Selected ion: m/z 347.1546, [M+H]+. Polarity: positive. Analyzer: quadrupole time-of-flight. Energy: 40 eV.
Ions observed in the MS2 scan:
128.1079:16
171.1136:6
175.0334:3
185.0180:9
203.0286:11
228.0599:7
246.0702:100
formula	C17H22N4O2S
smiles	CC1CN(CCNC(=O)Nc2csnc2-c2ccccc2)CCO1
